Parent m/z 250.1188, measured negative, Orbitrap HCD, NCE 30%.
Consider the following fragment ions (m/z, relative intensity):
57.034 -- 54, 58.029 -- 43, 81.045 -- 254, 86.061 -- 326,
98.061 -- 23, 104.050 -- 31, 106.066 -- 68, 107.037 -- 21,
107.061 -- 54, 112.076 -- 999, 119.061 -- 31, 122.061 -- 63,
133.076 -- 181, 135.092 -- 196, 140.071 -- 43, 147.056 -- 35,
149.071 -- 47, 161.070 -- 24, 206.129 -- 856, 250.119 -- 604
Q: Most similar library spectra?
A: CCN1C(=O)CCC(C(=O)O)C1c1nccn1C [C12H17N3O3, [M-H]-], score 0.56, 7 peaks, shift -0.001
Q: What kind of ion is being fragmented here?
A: [M-H]-
Q: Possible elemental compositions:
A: C7H18ClN7O (-0.2 ppm), C10H19F2N3S (-2.8 ppm), C12H20ClF2N (+3.4 ppm), C12H17N3O3 (-3.6 ppm)
Q: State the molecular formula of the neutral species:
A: C12H17N3O3
Q: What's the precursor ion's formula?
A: C12H16N3O3-
Q: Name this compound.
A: 1-ethyl-2-(1-methyl-1H-pyrazol-4-yl)-6-oxopiperidine-3-carboxylic acid
Q: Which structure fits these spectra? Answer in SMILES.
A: CCN1C(=O)CCC(C(=O)O)C1c1cnn(C)c1
